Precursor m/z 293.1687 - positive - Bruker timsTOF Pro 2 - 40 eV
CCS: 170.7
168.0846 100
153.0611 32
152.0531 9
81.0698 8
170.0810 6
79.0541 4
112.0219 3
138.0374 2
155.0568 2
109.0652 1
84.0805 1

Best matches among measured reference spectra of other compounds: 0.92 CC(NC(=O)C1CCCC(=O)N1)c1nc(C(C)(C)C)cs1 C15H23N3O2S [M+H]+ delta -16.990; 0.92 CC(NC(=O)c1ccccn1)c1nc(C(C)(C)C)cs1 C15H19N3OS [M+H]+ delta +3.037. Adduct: [M+H-H2O]+. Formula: C16H26N2O2S. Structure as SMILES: CC(NC(=O)CC(C)(O)C1CC1)c1nc(C(C)(C)C)cs1. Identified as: N-[1-(4-tert-butyl-1,3-thiazol-2-yl)ethyl]-3-cyclopropyl-3-hydroxybutanamide.
